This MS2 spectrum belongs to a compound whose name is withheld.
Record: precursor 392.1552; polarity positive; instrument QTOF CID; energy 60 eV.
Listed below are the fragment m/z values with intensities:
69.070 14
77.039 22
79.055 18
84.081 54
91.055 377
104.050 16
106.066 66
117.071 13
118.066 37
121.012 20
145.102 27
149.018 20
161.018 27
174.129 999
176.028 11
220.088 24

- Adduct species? [M+H]+
- Determine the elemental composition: C21H21N5OS
- What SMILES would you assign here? O=C(C(Sc1nnc2[nH]c3ccccc3n12)c1ccccc1)N1CCCCC1
